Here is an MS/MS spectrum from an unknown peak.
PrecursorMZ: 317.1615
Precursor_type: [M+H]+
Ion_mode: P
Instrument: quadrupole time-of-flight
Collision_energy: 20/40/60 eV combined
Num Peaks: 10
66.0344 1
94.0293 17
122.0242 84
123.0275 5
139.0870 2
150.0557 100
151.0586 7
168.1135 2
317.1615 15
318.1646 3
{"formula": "C16H20N4O3", "groups": "amide; pyridine; piperidine", "smiles": "CCOc1ccc(C(=O)N2CCCC(c3nc(C)no3)C2)cn1"}
